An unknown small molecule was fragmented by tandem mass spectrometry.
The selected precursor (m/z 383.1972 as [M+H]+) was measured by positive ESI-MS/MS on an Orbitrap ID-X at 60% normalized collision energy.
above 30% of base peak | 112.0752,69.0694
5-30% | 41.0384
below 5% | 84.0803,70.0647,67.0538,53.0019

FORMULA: C22H26N2O4
GROUPS: carbamate, benzene ring, piperidine
SMILES: c1ccc(OC(=O)N2CCCCC2)c2cccc(OC(=O)N3CCCCC3)c12
NAME: 5-[(piperidin-1-ylcarbonyl)oxy]-1-naphthyl piperidine-1-carboxylate
